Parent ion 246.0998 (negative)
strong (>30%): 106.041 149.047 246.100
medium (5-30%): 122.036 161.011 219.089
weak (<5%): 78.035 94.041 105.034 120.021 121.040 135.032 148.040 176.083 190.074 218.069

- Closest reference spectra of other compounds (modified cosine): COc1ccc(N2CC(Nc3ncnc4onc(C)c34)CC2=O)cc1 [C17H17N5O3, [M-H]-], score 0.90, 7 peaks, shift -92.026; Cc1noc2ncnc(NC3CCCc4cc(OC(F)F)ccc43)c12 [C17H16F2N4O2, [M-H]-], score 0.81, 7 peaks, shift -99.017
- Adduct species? [M-H]-
- What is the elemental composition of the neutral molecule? C11H13N5O2
- In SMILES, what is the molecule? Cc1noc2ncnc(N(CC(N)=O)C3CC3)c12
- MS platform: Bruker timsTOF Pro 2
- Energy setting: stepped 20/40/60 eV
- Collision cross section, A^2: 155.7
